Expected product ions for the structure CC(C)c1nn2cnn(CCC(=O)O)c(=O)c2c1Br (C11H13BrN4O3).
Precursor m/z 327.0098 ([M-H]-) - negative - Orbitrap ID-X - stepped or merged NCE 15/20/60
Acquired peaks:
m/z 254.9887 ... 100 | 211.9818 ... 96 | 78.9182 ... 7 | 196.9582 ... 6 | 327.0099 ... 5
